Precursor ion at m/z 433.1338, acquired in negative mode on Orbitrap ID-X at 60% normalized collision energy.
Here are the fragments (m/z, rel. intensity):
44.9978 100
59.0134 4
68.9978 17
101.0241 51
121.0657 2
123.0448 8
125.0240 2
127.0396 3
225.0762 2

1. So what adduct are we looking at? [M+HCOO]-
2. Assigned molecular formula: C17H24O10
3. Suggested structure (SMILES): COC(=O)C1=COC(OC2OC(CO)C(O)C(O)C2O)C2C(C)C(=O)CC12
4. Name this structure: 7-Ketologanin
